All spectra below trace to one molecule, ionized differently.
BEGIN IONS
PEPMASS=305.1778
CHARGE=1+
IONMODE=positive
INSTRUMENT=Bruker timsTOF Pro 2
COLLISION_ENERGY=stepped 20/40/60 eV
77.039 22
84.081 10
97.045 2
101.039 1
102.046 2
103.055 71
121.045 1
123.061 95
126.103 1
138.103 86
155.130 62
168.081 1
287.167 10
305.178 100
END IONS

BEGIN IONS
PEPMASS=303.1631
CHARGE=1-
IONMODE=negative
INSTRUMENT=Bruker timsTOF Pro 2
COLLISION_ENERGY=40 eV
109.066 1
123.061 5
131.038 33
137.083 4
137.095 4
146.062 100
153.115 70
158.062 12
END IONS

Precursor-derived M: 304.1705 from 305.1778 as [M+H]+, 304.1704 from 303.1631 as [M-H]-.
Formula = C16H21FN4O
Fragments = from the [M+H]+ precursor, 155.130 C7H15N4+, 138.103 C7H12N3+, 123.061 C8H8F+, 103.055 C8H7+, 77.039 C6H5+
Smiles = CC(C(=O)NCc1n[nH]c(C(C)(C)C)n1)c1ccccc1F
